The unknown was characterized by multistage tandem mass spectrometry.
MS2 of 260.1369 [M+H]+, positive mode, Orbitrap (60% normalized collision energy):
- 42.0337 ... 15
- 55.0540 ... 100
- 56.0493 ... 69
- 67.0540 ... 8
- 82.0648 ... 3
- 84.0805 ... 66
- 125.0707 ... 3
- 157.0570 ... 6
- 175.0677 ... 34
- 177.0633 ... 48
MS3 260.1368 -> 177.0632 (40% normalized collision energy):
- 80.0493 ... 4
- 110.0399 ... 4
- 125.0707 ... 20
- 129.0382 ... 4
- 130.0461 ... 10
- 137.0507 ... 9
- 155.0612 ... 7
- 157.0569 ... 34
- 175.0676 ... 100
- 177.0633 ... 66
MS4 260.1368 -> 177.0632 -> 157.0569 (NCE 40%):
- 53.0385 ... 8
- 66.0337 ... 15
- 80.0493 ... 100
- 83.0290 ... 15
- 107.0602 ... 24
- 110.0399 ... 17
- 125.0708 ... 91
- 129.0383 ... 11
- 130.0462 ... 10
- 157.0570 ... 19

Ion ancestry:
C12H17F3N3+ -(C5H9N)-> C7H8F3N2+ -(FH)-> C7H7F2N2+
Formula	C12H16F3N3
Smiles	CN(c1ccnc(C(F)(F)F)c1)C1CCNCC1
